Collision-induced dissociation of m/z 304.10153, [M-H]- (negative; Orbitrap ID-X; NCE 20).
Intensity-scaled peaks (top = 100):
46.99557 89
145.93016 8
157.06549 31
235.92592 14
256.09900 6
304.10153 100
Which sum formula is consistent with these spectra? C16H19NO3S. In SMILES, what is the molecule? CSCCC(NCc1ccc(-c2ccccc2)o1)C(=O)O.
